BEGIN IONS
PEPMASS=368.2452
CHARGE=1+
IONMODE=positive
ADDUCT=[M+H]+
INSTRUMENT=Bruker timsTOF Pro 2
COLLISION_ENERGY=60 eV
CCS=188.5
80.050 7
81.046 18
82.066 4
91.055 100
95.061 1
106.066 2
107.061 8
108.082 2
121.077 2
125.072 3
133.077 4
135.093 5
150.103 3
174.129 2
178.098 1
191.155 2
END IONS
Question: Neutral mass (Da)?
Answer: 367.2372
Question: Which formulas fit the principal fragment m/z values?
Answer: 107.061 C6H7N2+, 91.055 C7H7+, 81.046 C4H5N2+
Question: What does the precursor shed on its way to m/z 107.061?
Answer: C15H23N3O
Question: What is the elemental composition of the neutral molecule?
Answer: C21H29N5O
Question: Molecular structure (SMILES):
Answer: O=C(NCC1CCN(Cc2ccccc2)C1)N1CCCCC1c1cn[nH]c1
